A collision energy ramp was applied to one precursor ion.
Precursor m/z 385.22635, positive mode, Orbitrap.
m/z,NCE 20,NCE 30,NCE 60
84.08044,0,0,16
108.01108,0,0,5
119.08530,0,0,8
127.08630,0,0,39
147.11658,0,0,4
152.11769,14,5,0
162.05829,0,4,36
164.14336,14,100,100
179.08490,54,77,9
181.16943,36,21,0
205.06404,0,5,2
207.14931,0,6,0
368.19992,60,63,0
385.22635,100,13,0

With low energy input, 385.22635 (C18H33N4O3S+) is the prominent product ion; with high energy input, 164.14336 (C11H18N+) is.
Precursor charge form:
[M+H]+
Fragmentation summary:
368.19992 C18H30N3O3S+; 181.16943 C11H21N2+; 179.08490 C6H15N2O2S+; 164.14336 C11H18N+; 162.05829 C6H12NO2S+; 152.11769 C8H14N3+; 127.08630 C6H11N2O+; 84.08044 C5H10N+
Proposed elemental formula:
C18H32N4O3S
Any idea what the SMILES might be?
CS(=O)(=O)N1CCCC1CNC(=O)NCC1(N)C2CC3CC(C2)CC1C3
